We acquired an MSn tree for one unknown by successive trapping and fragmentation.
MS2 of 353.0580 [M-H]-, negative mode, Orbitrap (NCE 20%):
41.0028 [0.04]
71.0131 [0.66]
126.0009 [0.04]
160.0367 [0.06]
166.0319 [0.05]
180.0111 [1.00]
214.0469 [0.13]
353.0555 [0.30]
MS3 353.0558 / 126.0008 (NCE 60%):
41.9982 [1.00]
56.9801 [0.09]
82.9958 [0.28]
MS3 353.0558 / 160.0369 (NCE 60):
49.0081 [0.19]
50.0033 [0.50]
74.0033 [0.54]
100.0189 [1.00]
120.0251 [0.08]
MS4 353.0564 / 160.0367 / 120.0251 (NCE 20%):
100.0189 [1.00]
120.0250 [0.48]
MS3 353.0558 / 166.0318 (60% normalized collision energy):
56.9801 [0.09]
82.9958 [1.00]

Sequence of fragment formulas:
C16H12F3N2O2S-, minus C9H7NO2S gives C7H5F3N-
Formula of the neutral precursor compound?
C16H13F3N2O2S
Identify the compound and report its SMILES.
O=C(Nc1ccccc1C(F)(F)F)C1CN(C(=O)c2cccs2)C1
